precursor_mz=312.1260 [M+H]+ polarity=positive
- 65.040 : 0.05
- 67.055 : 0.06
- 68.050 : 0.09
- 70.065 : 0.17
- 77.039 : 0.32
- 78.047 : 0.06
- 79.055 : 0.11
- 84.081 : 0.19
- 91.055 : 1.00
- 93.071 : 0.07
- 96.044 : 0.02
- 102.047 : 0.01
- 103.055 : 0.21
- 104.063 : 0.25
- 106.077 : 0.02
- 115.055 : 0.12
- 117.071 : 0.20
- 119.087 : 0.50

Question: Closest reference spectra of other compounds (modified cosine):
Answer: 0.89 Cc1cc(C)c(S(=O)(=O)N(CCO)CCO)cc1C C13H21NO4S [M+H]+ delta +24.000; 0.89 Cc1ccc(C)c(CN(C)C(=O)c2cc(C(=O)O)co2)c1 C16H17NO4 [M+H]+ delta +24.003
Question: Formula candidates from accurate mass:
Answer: C15H21NO4S (-1.3 ppm), C16H14FN5O (+1.6 ppm), C9H22N5O3PS (+2.0 ppm), C12H22FNO5S (-5.0 ppm); 36 CHNOPSFCl formulas within 10 ppm
Question: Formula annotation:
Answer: C15H21NO4S
Question: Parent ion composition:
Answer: C15H22NO4S+
Question: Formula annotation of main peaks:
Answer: 119.087 C9H11+, 104.063 C8H8+, 77.039 C6H5+
Question: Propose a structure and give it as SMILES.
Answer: C1(N(CCC(=O)O)S(=O)(=O)c2c(C)cc(C)cc2C)CC1
Question: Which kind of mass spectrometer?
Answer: Bruker timsTOF Pro 2
Question: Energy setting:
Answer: 60 eV
Question: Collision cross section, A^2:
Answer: 162.3
